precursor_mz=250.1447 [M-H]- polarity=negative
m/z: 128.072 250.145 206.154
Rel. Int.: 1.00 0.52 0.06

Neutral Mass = 251.1521
Formula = C14H21NO3
Fragments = 206.154 C13H20NO-, 128.072 C6H10NO2-
Smiles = O=C(O)C1CCN(C(=O)CC2=CCCCC2)CC1
Instrument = Bruker timsTOF Pro 2
Collision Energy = 20/40 eV combined
Ccs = 179.2
